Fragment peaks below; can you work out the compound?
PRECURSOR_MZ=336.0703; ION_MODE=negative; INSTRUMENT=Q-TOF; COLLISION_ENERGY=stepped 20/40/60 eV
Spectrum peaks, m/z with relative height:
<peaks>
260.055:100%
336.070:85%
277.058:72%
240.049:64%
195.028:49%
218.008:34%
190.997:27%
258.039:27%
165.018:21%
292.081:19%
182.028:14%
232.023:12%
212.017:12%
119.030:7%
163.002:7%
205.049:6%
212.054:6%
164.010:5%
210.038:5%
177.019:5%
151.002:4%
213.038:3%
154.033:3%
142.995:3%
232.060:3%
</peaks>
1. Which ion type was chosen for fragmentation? [M-H]-
2. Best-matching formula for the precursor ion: C16H15FNO4S-
3. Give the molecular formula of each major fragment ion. 260.055 C14H11FNOS-; 240.049 C14H10NOS-; 195.028 C10H8FOS-
4. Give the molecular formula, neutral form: C16H16FNO4S
5. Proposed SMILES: c1cc(F)c2c(COC)c(C(=O)N3CCCC3C(=O)O)sc2c1
